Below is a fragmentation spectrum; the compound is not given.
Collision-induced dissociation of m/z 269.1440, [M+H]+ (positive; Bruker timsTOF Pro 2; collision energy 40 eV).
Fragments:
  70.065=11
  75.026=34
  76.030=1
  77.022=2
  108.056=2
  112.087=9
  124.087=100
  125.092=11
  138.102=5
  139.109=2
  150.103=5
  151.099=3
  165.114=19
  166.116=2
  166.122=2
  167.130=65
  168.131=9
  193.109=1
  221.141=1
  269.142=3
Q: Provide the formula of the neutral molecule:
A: C12H20N4OS
Q: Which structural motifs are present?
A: amide; thioether
Q: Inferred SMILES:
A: CSCCC(=O)N1CCn2c(nnc2C(C)C)C1
Q: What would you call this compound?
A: 3-(methylsulfanyl)-1-[3-(propan-2-yl)-5H,6H,7H,8H-[1,2,4]triazolo[4,3-a]pyrazin-7-yl]propan-1-one
